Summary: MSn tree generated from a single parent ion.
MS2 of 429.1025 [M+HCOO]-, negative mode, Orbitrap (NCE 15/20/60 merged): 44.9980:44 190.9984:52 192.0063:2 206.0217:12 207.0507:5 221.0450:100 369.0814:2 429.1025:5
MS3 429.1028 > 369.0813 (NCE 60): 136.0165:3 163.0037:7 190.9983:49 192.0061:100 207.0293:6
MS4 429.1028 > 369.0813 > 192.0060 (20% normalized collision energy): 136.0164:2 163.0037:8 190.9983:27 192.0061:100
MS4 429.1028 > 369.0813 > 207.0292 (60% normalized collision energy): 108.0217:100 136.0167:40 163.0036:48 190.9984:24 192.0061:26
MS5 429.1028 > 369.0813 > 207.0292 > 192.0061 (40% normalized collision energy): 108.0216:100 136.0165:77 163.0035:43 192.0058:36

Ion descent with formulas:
C18H21O12- -(C2H4O2)-> C16H17O10- -(C6H10O5)-> C10H7O5- -(CH3)-> C9H4O5-
FORMULA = C17H20O10
SMILES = COc1cc2ccc(=O)oc2c(OC2OC(CO)C(O)C(O)C2O)c1OC
NAME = 6,7-dimethoxy-8-[(2S,3R,4S,5S,6R)-3,4,5-trihydroxy-6-(hydroxymethyl)oxan-2-yl]oxychromen-2-one
MAIN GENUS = Salsola
